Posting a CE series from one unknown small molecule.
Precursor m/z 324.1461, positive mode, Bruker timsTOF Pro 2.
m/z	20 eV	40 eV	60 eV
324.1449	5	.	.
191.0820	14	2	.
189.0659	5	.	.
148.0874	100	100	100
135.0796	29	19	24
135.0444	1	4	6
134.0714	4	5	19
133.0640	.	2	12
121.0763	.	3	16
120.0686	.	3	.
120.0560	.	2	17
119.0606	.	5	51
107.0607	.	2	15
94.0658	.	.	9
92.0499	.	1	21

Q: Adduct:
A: [M+H]+
Q: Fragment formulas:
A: 191.0820 C10H11N2O2+; 148.0874 C8H10N3+; 134.0714 C7H8N3+; 121.0763 C7H9N2+; 120.0560 C6H6N3+; 119.0606 C7H7N2+; 107.0607 C6H7N2+; 92.0499 C6H6N+
Q: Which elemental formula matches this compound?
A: C17H17N5O2
Q: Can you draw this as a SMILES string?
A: COc1ccc(-c2nnc(CN3CCc4cncnc4C3)o2)cc1
Q: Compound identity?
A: 2-(4-methoxyphenyl)-5-({5H,6H,7H,8H-pyrido[3,4-d]pyrimidin-7-yl}methyl)-1,3,4-oxadiazole
